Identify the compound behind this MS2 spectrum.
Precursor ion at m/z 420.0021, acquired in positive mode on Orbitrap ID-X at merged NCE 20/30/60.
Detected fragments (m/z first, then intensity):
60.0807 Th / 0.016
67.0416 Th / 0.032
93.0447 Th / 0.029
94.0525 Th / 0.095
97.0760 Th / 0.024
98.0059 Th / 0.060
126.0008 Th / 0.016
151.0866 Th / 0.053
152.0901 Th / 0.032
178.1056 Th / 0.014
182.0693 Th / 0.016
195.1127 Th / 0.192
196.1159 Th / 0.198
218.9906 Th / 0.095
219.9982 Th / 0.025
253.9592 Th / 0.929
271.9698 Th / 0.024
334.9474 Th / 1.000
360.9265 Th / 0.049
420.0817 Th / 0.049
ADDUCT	[M+H]+
PRECURSOR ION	C15H16Cl2N3O3S2+
FRAGMENTS	360.9265 C12H7Cl2N2O3S2+, 334.9474 C11H9Cl2N2O2S2+, 253.9592 C11H6Cl2NS+, 98.0059 C4H4NS+, 67.0416 C4H5N+
FORMULA	C15H15Cl2N3O3S2
RDBE	9
SMILES	CCCNC(=O)NS(=O)(=O)c1cnccc1Sc1ccc(Cl)c(Cl)c1
